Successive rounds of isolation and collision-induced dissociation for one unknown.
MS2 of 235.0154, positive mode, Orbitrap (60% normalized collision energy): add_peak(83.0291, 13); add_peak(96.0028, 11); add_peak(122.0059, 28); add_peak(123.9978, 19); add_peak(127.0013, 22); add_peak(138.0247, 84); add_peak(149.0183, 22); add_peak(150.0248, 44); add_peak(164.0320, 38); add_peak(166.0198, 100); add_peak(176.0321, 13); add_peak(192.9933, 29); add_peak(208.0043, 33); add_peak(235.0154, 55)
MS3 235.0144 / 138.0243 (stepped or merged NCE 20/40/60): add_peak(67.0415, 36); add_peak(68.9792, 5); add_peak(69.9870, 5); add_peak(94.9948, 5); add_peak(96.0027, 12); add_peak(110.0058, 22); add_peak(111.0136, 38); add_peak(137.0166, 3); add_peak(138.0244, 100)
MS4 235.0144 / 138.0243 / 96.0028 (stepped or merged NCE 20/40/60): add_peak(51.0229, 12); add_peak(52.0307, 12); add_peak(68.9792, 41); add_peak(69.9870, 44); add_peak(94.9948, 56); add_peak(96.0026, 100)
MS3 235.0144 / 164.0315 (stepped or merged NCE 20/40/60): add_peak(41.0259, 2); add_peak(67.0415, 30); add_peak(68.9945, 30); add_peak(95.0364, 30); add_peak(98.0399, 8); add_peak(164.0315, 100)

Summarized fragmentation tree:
C8H6F3N2OS+, minus C2F3O gives C6H6N2S+, minus CH2N2 gives C5H4S+
Question: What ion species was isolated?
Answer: [M+H]+
Question: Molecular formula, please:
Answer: C8H5F3N2OS
Question: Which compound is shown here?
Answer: riluzole
Question: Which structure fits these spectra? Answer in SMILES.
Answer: O(c1ccc2nc(N)sc2c1)C(F)(F)F
